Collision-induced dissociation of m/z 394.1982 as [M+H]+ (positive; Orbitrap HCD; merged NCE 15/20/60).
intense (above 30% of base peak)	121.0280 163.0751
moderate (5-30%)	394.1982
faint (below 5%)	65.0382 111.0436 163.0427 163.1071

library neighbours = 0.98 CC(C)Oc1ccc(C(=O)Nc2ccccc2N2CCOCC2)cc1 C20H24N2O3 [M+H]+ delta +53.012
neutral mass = 393.1913
formula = C20H23N7O2
smiles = CC(C)Oc1ccc(C(=O)N2CCN(c3ccc(-n4cncn4)nn3)CC2)cc1
